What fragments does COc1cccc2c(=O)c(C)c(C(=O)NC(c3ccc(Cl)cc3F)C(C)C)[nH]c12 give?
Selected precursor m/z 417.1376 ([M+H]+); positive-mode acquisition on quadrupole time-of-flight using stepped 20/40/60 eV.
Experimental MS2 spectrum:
- Dominant (above 30% of base peak): 143.0064	188.0712	417.1381
- Intermediate (5-30%): 157.0221	185.0535	233.0928
- Minor (below 5%): 115.0549	132.0814	160.0764	216.0670
